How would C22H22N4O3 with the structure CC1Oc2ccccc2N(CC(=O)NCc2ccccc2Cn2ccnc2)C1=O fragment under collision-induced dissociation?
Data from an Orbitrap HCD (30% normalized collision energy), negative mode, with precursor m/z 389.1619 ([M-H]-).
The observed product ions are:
389.1622 12 C22H21N4O3-
240.1137 29
219.0770 35 C11H11N2O3-
201.0664 15 C11H9N2O2-
191.0820 26 C10H11N2O2-
184.0875 15 C11H10N3-
176.0711 13 C10H10NO2-
162.0555 100 C9H8NO2-
148.0761 9 C9H10NO-
148.0398 31 C8H6NO2-
147.0559 9 C8H7N2O-
146.0243 9 C8H4NO2-
130.0657 22 C9H8N-
120.0450 13 C7H6NO-
67.0297 99 C3H3N2-
41.9981 15 CNO-
